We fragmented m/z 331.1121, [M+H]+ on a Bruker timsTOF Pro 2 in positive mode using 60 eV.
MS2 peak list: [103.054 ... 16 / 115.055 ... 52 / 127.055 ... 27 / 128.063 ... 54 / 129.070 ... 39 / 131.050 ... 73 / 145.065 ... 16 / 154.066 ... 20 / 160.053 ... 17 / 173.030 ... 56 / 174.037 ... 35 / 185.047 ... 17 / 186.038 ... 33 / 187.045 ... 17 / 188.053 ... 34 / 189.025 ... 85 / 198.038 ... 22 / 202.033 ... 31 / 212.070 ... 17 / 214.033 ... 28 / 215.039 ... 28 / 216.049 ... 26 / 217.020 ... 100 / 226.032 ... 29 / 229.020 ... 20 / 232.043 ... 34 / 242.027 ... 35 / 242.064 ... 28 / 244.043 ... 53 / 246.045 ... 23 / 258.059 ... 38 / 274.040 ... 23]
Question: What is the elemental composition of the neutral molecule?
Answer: C17H18N2O3S
Question: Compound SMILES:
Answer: C=CCc1cc(C=Cc2ncc(C(=O)NC)s2)cc(OC)c1O
